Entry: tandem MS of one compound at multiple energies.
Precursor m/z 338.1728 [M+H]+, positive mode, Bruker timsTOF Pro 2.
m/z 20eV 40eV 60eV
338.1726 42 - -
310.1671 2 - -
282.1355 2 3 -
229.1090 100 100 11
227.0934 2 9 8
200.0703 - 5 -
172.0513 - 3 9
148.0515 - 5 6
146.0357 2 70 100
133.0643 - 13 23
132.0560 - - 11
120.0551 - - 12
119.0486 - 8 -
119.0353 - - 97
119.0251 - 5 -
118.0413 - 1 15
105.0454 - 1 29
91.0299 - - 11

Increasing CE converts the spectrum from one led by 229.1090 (C12H13N4O+) to one led by 146.0357 (C7H4N3O+).
- Label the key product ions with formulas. 229.1090 C12H13N4O+; 146.0357 C7H4N3O+; 132.0560 C7H6N3+; 120.0551 C6H6N3+; 118.0413 C6H4N3+; 105.0454 C6H5N2+; 91.0299 C5H3N2+
- What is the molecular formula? C17H19N7O
- What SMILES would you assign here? O=C(c1ccc2nncn2c1)N1CCCC1Cn1cc(C2CC2)nn1
